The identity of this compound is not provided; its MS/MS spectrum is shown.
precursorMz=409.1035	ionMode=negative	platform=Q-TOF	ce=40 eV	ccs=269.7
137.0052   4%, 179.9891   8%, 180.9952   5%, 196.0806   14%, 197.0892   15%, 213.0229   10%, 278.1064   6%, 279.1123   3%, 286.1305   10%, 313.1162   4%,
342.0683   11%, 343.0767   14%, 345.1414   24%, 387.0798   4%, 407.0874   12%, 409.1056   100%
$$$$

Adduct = [M-H]-
Formula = C19H20F2N2O4S
Smiles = c1ccc(C(=O)OC)c(C)c1S(=O)(=O)Nc1ccc2c(c1)CN(CC(F)F)C2
